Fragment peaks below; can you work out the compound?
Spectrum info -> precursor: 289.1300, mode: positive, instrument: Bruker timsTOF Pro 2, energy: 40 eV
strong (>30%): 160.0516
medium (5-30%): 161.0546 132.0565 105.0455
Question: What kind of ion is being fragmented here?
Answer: [M+H]+
Question: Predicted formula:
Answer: C14H16N4O3
Question: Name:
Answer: 3-methyl-1-{2-methylpyrazolo[1,5-a]pyrimidine-3-carbonyl}pyrrolidine-3-carboxylic acid
Question: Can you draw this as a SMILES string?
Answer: Cc1nn2cccnc2c1C(=O)N1CCC(C)(C(=O)O)C1
